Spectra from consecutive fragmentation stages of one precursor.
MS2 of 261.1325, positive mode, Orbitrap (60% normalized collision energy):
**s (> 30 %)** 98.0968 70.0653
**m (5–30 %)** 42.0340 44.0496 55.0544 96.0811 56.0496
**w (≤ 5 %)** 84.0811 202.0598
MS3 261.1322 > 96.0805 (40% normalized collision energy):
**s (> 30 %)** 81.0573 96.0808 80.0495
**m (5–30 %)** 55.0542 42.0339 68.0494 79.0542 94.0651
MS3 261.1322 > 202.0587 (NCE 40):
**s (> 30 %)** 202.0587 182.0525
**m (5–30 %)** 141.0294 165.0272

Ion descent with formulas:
C11H16F3N4+ -(C5H6F3N3)-> C6H10N+
C11H16F3N4+ -(C3H9N)-> C8H7F3N3+
Q: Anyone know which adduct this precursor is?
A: [M+H]+
Q: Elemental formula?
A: C11H15F3N4
Q: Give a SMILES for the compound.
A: CN1CCCC1CNc1nccc(C(F)(F)F)n1
